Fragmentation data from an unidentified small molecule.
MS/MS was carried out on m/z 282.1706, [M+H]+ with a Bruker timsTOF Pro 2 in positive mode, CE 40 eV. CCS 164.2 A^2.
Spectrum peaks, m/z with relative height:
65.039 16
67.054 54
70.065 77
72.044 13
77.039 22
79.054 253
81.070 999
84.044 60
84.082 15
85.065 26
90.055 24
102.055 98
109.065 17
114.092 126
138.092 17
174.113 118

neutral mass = 281.1627
precursor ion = C15H24NO4+
formula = C15H23NO4
smiles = O=C(O)CCN(C(=O)C1CC=CCC1)C1CCOCC1
